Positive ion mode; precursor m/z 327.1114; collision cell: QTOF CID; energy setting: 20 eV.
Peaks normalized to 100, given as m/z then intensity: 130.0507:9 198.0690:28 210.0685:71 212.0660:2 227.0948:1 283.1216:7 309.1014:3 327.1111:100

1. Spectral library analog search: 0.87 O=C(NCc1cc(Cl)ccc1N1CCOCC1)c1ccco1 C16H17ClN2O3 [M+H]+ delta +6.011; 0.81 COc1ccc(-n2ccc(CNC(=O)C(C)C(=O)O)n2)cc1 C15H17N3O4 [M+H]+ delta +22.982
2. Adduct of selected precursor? [M+H]+
3. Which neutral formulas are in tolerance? C15H19ClN2O4 (+2.4 ppm), C15H20Cl2N4 (-7.3 ppm), C13H18ClF3N2O2 (+9.9 ppm); 65 CHNOPSFCl formulas within 10 ppm
4. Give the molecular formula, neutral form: C15H19ClN2O4
5. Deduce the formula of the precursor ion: C15H20ClN2O4+
6. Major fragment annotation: 309.1014 C15H18ClN2O3+; 283.1216 C14H20ClN2O2+; 210.0685 C11H13ClNO+; 198.0690 C10H13ClNO+; 130.0507 C5H8NO3+
7. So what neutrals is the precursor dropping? H2O (water) to 309.1014, CO2 (carbon dioxide) to 283.1216
8. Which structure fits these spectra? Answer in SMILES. Clc1ccc(N2CCOCC2)c(CNC(=O)C(C)C(=O)O)c1
